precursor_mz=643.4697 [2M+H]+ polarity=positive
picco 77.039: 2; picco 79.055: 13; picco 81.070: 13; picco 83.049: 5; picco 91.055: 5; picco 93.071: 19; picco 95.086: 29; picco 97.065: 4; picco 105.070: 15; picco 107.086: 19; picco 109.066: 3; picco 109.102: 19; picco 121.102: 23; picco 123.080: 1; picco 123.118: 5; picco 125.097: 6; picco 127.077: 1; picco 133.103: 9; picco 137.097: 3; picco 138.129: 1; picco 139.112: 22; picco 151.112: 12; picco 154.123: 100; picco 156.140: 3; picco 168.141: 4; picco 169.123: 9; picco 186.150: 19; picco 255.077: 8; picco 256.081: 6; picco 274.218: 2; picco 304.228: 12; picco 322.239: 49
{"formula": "C19H31NO3", "precursor_ion": "C38H63N2O6+", "fragments": "322.239 C19H32NO3+, 154.123 C9H16NO+, 139.112 C9H15O+, 121.102 C9H13+, 109.102 C8H13+, 107.086 C8H11+, 95.086 C7H11+, 93.071 C7H9+", "smiles": "O=C(CC1CC2CCC1C2)NC(C1CC1)C1(CO)CCOCC1", "instrument": "Bruker timsTOF Pro 2", "collision_energy": "60 eV", "ccs": "257.6"}
